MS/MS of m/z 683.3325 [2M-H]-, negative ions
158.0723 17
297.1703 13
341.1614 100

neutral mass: 342.1692
formula: C18H22N4O3
fragments: 341.1614 C18H21N4O3-; 158.0723 C9H8N3-
groups: carboxylic acid, amide, benzene ring, piperidine
name: 3-{1-[2-methyl-4-(1H-1,2,4-triazol-1-yl)benzoyl]piperidin-2-yl}propanoic acid
smiles: Cc1cc(-n2cncn2)ccc1C(=O)N1CCCCC1CCC(=O)O
instrument: Bruker timsTOF Pro 2
collision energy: stepped 20/40/60 eV
ccs: 243.3
